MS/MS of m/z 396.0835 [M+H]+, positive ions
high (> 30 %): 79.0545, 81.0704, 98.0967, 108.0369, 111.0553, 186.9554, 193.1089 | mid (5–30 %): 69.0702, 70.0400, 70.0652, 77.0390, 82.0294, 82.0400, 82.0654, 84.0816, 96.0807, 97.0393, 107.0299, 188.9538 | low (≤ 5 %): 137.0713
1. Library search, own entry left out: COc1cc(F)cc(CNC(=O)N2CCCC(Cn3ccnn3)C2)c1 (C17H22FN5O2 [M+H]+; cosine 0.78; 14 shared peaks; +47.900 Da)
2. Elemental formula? C16H19BrFN5O
3. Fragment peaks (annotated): 186.9554 C7H5BrF+, 81.0704 C6H9+, 79.0545 C6H7+
4. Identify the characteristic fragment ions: 77.0390 = phenyl
5. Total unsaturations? 9
6. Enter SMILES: O=C(NCc1cc(F)ccc1Br)N1CCCC(Cn2ccnn2)C1
7. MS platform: Bruker timsTOF Pro 2
8. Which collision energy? 60 eV
9. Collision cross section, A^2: 178.7
